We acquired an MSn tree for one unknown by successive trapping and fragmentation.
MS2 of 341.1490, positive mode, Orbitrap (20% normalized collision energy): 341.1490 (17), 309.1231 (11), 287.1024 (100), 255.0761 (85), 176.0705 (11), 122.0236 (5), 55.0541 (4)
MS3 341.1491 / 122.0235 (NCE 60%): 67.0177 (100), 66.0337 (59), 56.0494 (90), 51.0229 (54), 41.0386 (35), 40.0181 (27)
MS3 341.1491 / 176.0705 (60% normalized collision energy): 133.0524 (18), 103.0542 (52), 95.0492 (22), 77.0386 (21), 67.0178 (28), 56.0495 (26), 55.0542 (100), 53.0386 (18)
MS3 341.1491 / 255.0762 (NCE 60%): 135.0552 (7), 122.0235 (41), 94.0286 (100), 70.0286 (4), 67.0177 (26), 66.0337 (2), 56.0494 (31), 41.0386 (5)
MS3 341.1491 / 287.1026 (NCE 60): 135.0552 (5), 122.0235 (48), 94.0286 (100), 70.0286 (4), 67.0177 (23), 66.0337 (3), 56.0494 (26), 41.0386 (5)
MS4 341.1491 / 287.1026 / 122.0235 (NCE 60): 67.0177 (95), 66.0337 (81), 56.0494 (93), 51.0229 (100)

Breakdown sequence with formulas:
C19H21N2O4+, minus C13H17NO2 gives C6H4NO2+
C19H21N2O4+, minus C9H11NO2 gives C10H10NO2+
C19H21N2O4+, minus C5H10O gives C14H11N2O3+
C19H21N2O4+, minus C4H6 gives C15H15N2O4+, minus C9H11NO2 gives C6H4NO2+
1. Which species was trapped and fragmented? [M+H]+
2. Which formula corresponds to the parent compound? C19H20N2O4
3. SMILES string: COC(=O)c1ccccc1N(C)C(=O)c1ccnc(OCC2CC2)c1
